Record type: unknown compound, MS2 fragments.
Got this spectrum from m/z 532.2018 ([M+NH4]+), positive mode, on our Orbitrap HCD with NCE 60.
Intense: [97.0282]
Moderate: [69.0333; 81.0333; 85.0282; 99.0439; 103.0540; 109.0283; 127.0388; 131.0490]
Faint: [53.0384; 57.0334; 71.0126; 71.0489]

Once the [M+NH4]+ adduct is accounted for, M = 532.2018 - 18.0338 = 514.1680 Da.
233 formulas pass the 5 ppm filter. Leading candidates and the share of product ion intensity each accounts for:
C29H32Cl2O4 +0.4 ppm, 100%
C28H32ClO5P +0.8 ppm, 100%
C22H25F3N4O7 +0.9 ppm, 100%
C23H30O13 -1.3 ppm, 100%
Equal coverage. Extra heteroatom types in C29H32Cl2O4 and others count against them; C23H30O13 stands (-1.3 ppm, RDBE 9).
Annotated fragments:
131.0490 C9H7O+, loss of C14H27NO12
127.0388 C6H7O3+, loss of C17H27NO10
109.0283 C6H5O2+, loss of C17H29NO11
103.0540 C8H7+, loss of C15H27NO13
99.0439 C5H7O2+, loss of C18H27NO11
97.0282 C5H5O2+, loss of C18H29NO11
85.0282 C4H5O2+, loss of C19H29NO11
81.0333 C5H5O+, loss of C18H29NO12
69.0333 C4H5O+, loss of C19H29NO12
Which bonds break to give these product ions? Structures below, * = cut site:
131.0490 *C(=O)C=Cc1ccccc1
103.0540 *C=Cc1ccccc1
85.0282 *C(*)COC(C)=O
What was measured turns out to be CC(=O)OCC1OC(OC2(CO)OC(CO)C(OC(=O)C=Cc3ccccc3)C2O)C(O)C(O)C1O, i.e. C23H30O13.
